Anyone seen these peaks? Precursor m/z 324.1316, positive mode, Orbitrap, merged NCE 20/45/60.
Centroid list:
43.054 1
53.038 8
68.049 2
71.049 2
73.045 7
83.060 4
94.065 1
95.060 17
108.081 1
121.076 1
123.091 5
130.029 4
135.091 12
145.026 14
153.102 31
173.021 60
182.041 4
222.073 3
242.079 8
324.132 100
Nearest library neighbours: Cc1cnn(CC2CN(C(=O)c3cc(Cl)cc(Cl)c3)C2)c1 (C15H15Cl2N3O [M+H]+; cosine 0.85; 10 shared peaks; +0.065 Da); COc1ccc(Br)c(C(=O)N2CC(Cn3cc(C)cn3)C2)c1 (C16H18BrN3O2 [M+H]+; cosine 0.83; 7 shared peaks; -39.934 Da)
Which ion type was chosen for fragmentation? [M+H]+
Which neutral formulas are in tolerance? C16H16F3N3O (-0.7 ppm), C13H23ClFN3OS (+2.7 ppm), C13H17F4N3O2 (-4.2 ppm), C11H19F2N5O2S (+4.9 ppm); 20 CHNOPSFCl formulas within 5 ppm
Give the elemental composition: C16H16F3N3O
Resolved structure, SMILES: Cc1cnn(CC2CN(C(=O)c3ccccc3C(F)(F)F)C2)c1
